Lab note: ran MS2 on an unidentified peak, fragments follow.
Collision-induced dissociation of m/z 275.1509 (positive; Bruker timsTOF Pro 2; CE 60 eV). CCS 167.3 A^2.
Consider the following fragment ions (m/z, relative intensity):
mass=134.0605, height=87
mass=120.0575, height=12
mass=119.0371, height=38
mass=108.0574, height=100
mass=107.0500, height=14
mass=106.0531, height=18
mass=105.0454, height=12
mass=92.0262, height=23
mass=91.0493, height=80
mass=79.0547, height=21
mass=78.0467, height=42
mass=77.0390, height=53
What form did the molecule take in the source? [M+H]+. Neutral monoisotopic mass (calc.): 274.1430. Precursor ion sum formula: C14H19N4O2+. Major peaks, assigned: 108.0574 C5H6N3+; 78.0467 C6H6+; 77.0390 C6H5+. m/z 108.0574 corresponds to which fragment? C5H6N3+. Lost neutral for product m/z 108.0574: C9H13NO2. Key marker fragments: 77.0390 = phenyl. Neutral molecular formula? C14H18N4O2. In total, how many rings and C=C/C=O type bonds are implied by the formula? 8. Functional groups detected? alcohol; methoxy; benzene ring. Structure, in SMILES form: COc1cccc(-c2nnn(C3CCCCC3O)n2)c1. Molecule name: 2-[5-(3-methoxyphenyl)-2H-1,2,3,4-tetrazol-2-yl]cyclohexan-1-ol.
